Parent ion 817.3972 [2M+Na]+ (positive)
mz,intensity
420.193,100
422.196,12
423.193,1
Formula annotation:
C19H31N3O4S
Fragment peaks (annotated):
420.193 C19H31N3NaO4S+
Which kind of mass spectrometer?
Bruker timsTOF Pro 2
Collision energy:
20 eV
Collision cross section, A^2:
276.0
